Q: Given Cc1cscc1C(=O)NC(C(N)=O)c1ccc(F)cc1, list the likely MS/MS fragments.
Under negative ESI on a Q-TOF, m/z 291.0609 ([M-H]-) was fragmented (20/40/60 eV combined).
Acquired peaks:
248.055:100[C13H11FNOS-] 122.042:12[C7H5FN-] 116.051:14[C8H6N-] 97.011:41[C5H5S-]
Collision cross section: 176.5
